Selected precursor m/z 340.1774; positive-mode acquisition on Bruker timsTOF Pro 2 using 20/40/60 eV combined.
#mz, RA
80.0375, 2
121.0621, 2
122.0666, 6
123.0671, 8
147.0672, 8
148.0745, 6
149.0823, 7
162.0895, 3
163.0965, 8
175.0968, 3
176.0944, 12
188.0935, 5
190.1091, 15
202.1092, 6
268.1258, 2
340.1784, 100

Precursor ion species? [M+H]+. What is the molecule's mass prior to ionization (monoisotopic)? 339.1695. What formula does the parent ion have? C18H22N5O2+. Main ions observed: 202.1092 C10H12N5+; 190.1091 C9H12N5+; 176.0944 C8H10N5+; 149.0823 C7H9N4+; 147.0672 C7H7N4+. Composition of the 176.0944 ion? C8H10N5+. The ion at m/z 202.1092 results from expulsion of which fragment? C8H10O2. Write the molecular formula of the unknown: C18H21N5O2. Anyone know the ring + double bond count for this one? 11. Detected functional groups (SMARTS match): methoxy; benzene ring; morpholine; pyrazole; pyrimidine. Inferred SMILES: COc1cccc(C2CN(c3nc(C)nc4c3cnn4C)CCO2)c1.
